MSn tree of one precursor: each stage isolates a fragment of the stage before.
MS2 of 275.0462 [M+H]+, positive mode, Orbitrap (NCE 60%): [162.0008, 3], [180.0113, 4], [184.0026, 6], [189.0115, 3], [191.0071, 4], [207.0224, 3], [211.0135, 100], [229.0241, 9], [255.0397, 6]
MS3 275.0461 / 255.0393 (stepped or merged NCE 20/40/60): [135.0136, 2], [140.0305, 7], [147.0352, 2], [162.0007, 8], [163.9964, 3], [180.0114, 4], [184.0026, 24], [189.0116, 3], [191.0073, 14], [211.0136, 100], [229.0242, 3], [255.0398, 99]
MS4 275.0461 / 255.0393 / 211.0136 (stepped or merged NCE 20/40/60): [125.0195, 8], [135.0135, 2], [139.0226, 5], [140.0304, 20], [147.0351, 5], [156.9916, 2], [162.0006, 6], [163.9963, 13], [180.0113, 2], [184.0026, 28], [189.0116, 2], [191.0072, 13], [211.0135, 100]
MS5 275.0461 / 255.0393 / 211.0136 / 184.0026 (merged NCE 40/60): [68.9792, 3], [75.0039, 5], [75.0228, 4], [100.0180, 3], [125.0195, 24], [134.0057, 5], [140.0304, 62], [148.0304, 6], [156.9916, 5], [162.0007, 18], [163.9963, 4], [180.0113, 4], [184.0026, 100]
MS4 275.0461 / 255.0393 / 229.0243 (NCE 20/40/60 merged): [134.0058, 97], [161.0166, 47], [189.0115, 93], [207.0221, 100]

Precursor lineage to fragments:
C11H10F3N2OS+, minus FH gives C11H9F2N2OS+, minus C2H4O gives C9H5F2N2S+, minus CHN gives C8H4F2NS+
C11H10F3N2OS+, minus FH gives C11H9F2N2OS+, minus C2H2 gives C9H7F2N2OS+
{"formula": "C11H9F3N2OS", "smiles": "OC1CN(c2nc3c(C(F)(F)F)cccc3s2)C1", "name": "1-(4-(trifluoromethyl)benzo[d]thiazol-2-yl)azetidin-3-ol"}
